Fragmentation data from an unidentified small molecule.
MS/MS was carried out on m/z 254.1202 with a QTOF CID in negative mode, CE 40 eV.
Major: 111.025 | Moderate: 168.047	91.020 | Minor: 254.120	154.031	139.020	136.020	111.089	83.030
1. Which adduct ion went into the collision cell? [M-H]-
2. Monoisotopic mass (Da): 255.1271
3. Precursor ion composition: C13H17FNO3-
4. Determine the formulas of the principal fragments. 168.047 C8H7FNO2-; 154.031 C7H5FNO2-; 111.025 C6H4FO-
5. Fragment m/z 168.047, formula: C8H7FNO2-
6. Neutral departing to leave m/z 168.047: C5H10O
7. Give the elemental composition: C13H18FNO3
8. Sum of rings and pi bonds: 5
9. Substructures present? amide; phenol; alcohol; benzene ring; aryl fluoride
10. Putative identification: 5-fluoro-2-hydroxy-N-(2-hydroxy-2,3-dimethylbutyl)benzamide
11. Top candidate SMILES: CC(C)C(C)(O)CNC(=O)c1cc(F)ccc1O
